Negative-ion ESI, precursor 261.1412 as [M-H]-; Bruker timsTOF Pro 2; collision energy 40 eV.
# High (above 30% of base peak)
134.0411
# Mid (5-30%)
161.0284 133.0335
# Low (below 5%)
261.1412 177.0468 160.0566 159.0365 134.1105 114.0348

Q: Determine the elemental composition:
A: C15H19FN2O
Q: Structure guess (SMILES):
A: CC(NC(=O)c1c[nH]c2cc(F)ccc12)C(C)(C)C
